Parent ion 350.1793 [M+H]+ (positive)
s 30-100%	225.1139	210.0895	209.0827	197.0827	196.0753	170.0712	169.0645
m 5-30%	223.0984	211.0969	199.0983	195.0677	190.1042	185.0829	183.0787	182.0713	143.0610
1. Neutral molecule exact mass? 349.1714
2. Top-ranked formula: C17H21F2N5O
3. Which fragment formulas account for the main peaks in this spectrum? 225.1139 C13H13N4+; 223.0984 C13H11N4+; 211.0969 C12H11N4+; 209.0827 C12H9N4+; 197.0827 C11H9N4+; 190.1042 C9H14F2NO+; 182.0713 C11H8N3+; 170.0712 C10H8N3+
4. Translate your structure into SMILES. FC(F)COCCN1CCC(c2nccc(-c3cncnc3)n2)CC1
5. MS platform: Bruker timsTOF Pro 2
6. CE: 60 eV
7. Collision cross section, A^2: 179.9
